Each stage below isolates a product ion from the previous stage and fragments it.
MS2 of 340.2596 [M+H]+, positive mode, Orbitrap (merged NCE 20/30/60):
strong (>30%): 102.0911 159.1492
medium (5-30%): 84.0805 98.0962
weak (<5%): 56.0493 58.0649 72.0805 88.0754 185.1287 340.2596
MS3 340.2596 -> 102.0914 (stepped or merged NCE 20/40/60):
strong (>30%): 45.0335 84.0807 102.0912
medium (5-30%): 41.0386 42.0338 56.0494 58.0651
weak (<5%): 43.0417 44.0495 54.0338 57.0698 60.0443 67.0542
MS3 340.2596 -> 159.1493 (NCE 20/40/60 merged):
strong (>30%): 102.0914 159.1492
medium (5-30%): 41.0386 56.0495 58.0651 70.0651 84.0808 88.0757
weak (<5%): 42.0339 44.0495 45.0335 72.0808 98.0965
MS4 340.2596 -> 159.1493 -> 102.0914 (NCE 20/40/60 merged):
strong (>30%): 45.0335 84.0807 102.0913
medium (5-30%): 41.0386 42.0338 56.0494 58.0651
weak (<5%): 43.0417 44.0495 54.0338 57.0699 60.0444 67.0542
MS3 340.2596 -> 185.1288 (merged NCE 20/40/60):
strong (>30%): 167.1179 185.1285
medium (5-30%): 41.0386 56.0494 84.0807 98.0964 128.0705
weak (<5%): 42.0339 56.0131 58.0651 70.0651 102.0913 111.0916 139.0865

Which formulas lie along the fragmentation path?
C18H34N3O3+ -(C13H22N2O2)-> C5H12NO+
C18H34N3O3+ -(C10H15NO2)-> C8H19N2O+ -(C3H7N)-> C5H12NO+
C18H34N3O3+ -(C9H17NO)-> C9H17N2O2+
Question: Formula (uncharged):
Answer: C18H33N3O3
Question: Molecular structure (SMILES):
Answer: C12(CCC1)CC(CNC(=O)N1CC(C)N(CCO)C(C)C1)CCO2
